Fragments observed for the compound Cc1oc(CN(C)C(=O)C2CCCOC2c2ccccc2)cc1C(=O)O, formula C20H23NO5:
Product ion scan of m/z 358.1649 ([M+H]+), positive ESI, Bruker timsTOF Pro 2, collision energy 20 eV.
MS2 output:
+, 0-5%: m/z 145.065 [C10H9O+]	145.101 [C11H13+]
++, 5-30%: m/z 189.092 [C12H13O2+]	215.071 [C13H11O3+]	220.134 [C13H18NO2+]	232.133 [C14H18NO2+]	358.164 [C20H24NO5+]
+++, 30-100%: m/z 139.039 [C7H7O3+]
